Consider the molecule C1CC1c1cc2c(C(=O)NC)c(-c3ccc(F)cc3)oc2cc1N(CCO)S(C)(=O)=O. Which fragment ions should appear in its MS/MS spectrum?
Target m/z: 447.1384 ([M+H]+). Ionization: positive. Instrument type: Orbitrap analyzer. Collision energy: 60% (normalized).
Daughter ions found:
mz = { 123.0236,244.0650,250.1028,252.1183,271.0763,278.0982,280.1135,306.0929 };
RelativeIntensity = { 20,28,31,41,100,24,20,21 };
ann = ["","","C17H13FN+","C17H15FN+","","C18H13FNO+","C18H15FNO+","C19H13FNO2+"]
